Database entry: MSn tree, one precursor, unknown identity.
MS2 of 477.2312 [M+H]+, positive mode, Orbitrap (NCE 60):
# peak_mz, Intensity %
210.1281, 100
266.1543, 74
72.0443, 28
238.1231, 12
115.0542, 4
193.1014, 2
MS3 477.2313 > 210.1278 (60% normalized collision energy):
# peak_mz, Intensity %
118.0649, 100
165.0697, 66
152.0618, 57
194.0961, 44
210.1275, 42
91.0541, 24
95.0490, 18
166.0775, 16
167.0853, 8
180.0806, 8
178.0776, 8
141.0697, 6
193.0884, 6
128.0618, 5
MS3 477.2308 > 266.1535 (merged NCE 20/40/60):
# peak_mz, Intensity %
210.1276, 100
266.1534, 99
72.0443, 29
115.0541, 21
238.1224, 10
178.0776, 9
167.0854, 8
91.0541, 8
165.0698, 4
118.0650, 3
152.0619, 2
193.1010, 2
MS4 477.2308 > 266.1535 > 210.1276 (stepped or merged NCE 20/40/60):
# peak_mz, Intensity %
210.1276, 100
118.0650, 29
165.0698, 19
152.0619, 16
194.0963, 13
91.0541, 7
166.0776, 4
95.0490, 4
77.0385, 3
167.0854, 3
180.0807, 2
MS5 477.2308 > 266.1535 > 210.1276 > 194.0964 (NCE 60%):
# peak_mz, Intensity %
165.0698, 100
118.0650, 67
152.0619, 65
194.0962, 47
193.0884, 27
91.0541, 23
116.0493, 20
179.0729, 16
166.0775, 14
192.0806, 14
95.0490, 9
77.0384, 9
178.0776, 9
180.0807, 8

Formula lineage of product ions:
C29H34ClN2O2+ -(C14H18ClNO2)-> C15H16N+
C29H34ClN2O2+ -(C11H14ClNO)-> C18H20NO+ -(C3H4O)-> C15H16N+ -(CH4)-> C14H12N+
Formula	C29H33ClN2O2
Smiles	CN(C)C(=O)C(CCN1CCC(O)(c2ccc(Cl)cc2)CC1)(c1ccccc1)c1ccccc1
Name	loperamide
